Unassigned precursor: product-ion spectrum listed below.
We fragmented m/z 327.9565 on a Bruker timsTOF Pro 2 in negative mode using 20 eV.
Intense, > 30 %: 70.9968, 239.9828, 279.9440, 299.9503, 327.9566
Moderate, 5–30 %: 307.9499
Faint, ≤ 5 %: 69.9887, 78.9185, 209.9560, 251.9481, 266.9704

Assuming [M-H]-, subtracting the adduct gives 327.9565 + 1.0073 = 328.9638 Da for the neutral.
Allowing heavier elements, C11H9BrFN3OS fits at +1.2 ppm (RDBE 8).
Peak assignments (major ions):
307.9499 C11H7BrN3OS-, loss of hydrogen fluoride (FH)
209.9560 C8H5BrNO-, loss of C3H3FN2S
78.9185 Br-, loss of C11H8FN3OS; bromide
Fragment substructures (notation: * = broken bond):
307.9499 *c1c(NC(=O)c2snnc2C)ccc(Br)c1C
209.9560 *C(=O)Nc1ccc(Br)c(C)c1*
We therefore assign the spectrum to Cc1nnsc1C(=O)Nc1ccc(Br)c(C)c1F, a compound of formula C11H9BrFN3OS.
